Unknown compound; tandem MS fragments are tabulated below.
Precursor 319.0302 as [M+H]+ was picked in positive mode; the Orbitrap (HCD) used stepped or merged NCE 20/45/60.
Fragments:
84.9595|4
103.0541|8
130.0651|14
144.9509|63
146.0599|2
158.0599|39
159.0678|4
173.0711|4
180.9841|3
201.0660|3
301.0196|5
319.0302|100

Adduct [M+H]+ -> M = 319.0302 - 1.0073 = 318.0229 Da
Formula: C15H11ClN2O2S, -0.2 ppm, RDBE 11 (one of 45 candidates at 5 ppm).
Key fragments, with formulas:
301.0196 C15H10ClN2OS+, loss of water (H2O)
201.0660 C11H9N2O2+, loss of C4H3ClS
173.0711 C10H9N2O+, loss of C5H3ClOS
158.0599 C10H8NO+, loss of C5H4ClNOS
144.9509 C5H2ClOS+, loss of C10H10N2O
130.0651 C9H8N+, loss of C6H4ClNO2S
The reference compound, O=C(NCc1cncc(-c2ccoc2)c1)c1ccc(Cl)s1, has the formula C15H11ClN2O2S.
